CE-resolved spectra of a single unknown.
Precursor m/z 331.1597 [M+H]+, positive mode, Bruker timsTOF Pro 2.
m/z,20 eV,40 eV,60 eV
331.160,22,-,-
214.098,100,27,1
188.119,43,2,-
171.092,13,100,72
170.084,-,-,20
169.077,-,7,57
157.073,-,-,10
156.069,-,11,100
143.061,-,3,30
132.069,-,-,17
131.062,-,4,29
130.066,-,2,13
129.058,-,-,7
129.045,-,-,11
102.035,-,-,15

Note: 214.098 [C12H12N3O+] is the top peak at low CE, replaced by 156.069 [C10H8N2+] once the energy is high.
Key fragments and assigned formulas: 214.098 C12H12N3O+, 188.119 C11H14N3+, 171.092 C11H11N2+, 169.077 C11H9N2+, 156.069 C10H8N2+, 143.061 C9H7N2+, 132.069 C8H8N2+, 131.062 C5H11N2S+
Molecular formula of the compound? C17H22N4OS
Deduced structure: CSC1(CNC(=O)NCc2nc3ccccc3n2C2CC2)CC1
